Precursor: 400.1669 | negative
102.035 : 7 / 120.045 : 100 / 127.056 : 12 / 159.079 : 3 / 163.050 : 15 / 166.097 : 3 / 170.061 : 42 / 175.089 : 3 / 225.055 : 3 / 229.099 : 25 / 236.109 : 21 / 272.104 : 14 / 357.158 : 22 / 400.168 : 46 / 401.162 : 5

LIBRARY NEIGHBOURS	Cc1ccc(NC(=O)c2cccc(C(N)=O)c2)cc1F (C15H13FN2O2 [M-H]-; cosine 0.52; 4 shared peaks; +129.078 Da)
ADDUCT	[M-H]-
CANDIDATE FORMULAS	C24H23N3O3 (+0.6 ppm), C17H20FN9O2 (+4.4 ppm), C17H28FN5OS2 (+5.6 ppm); 102 CHNOPSFCl formulas within 10 ppm
FORMULA	C24H23N3O3
PRECURSOR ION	C24H22N3O3-
FRAGMENTS	229.099 C13H13N2O2-, 170.061 C11H8NO-, 120.045 C7H6NO-
GROUPS	amide; benzene ring; piperidine
SMILES	NC(=O)c1ccc(C(=O)N2CCCC(NC(=O)c3ccc4ccccc4c3)C2)cc1
INSTRUMENT	Bruker timsTOF Pro 2
COLLISION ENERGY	40 eV
CCS	199.7
